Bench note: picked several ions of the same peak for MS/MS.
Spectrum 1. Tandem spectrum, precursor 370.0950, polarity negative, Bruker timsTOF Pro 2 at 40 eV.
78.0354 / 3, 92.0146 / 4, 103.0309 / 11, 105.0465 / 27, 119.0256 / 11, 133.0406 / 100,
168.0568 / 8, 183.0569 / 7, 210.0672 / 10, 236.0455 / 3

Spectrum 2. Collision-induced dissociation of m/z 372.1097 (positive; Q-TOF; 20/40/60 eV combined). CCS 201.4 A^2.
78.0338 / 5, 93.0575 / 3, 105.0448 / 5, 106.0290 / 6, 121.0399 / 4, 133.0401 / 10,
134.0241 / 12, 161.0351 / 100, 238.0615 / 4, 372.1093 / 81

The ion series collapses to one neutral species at 371.1023 from 370.0950 as [M-H]-, 371.1024 from 372.1097 as [M+H]+.
- Candidate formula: C20H13N5O3
- Major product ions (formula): from the [M-H]- precursor, 210.0672 C12H8N3O-, 133.0406 C7H5N2O-, 119.0256 C6H3N2O-, 105.0465 C6H5N2-, 103.0309 C6H3N2-
- Output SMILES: c1(Oc2ccc(NC(=O)c3cn[nH]c3-c3ccco3)cc2)ccnc(C#N)c1
